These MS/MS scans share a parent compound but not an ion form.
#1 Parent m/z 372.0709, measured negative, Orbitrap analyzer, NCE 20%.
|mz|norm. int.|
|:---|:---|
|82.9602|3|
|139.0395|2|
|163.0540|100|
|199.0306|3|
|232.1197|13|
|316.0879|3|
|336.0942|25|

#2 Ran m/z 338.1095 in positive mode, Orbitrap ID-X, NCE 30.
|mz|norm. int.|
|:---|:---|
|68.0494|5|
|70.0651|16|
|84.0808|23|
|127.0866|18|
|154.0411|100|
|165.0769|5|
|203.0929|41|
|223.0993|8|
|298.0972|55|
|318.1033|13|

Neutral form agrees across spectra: 337.1015 from 372.0709 as [M+Cl]-, 337.1022 from 338.1095 as [M+H]+.
Formula: C11H17F2N5O3S
Fragments: from the [M+H]+ precursor, 318.1033 C11H17FN5O3S+; 298.0972 C11H16N5O3S+; 203.0929 C10H11N4O+; 154.0411 C6H5FN3O+; 70.0651 C4H8N+
Smiles: CNS(=O)(=O)C1CCN(C(=O)Nc2cnn(C)c2C(F)F)C1
